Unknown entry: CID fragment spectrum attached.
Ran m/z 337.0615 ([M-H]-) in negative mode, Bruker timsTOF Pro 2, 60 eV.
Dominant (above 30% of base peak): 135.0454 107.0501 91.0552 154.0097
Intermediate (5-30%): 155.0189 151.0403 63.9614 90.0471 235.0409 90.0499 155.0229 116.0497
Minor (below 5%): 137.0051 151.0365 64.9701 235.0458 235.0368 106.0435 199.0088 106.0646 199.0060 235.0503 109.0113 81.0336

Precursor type [M-H]-; M(neutral) = 337.0615 + 1.0073 = 338.0688 Da.
How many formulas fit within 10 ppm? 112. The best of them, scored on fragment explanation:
C11H8F2N8O3 +0.1 ppm, 94%
C13H14N4O5S +0.8 ppm, 100%
C12H12FN6O3P -1.4 ppm, 94%
A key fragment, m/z 63.9614, matches O2S- derived from C13H14N4O5S and has no counterpart in C11H8F2N8O3.
Most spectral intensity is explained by C13H14N4O5S; it sits at +0.8 ppm with RDBE 9.
Assigned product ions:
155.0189 C7H7O2S-, loss of C6H6N4O3
137.0051 C7H5OS-, loss of C6H8N4O4
135.0454 C8H7O2-, loss of C5H6N4O3S
107.0501 C7H7O-, loss of C6H6N4O4S
91.0552 C7H7-, loss of C6H6N4O5S
90.0471 C7H6-, loss of C6H7N4O5S
63.9614 O2S-, loss of C13H13N4O3
Structure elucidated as Cc1cc(C(=O)O)ccc1S(=O)(=O)Nc1cnn(CC(N)=O)c1; its formula is C13H14N4O5S.
